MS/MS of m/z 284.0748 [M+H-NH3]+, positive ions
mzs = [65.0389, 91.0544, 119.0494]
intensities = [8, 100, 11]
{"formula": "C16H16N2O2S", "smiles": "Cc1ccccc1C(=O)Nc1sc2c(c1C(N)=O)CCC2", "instrument": "Bruker timsTOF Pro 2", "collision_energy": "60 eV", "ccs": "163.6"}
